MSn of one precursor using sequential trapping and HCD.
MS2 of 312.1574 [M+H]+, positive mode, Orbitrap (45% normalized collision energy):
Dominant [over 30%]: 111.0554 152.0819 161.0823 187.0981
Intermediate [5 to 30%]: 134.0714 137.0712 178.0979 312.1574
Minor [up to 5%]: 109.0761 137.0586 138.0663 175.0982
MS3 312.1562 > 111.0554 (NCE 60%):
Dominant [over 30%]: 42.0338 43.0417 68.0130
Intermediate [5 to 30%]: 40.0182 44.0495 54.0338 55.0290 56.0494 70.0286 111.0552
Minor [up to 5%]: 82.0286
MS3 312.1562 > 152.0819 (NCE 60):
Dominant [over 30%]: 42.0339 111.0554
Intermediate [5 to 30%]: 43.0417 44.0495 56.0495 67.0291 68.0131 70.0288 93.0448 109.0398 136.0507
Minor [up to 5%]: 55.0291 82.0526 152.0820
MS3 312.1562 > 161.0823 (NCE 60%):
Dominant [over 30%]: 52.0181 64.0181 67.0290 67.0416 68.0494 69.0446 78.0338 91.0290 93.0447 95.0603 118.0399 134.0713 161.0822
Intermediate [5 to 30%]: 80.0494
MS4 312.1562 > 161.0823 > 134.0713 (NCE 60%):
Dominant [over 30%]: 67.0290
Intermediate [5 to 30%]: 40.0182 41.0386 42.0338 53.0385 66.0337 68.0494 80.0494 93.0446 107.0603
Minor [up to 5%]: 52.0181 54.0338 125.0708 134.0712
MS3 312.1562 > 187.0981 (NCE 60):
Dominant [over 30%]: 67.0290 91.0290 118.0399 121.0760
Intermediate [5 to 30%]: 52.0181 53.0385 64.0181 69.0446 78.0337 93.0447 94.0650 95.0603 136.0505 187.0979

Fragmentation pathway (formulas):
C15H18N7O+ -(C10H11N5)-> C5H7N2O+
C15H18N7O+ -(C8H8N4)-> C7H10N3O+
C15H18N7O+ -(C7H9N3O)-> C8H9N4+ -(CHN)-> C7H8N3+
C15H18N7O+ -(C5H7N3O)-> C10H11N4+
Suggest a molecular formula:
C15H17N7O
Suggested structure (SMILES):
COc1cc(N2CCN(c3ccn4nccc4n3)CC2)ncn1
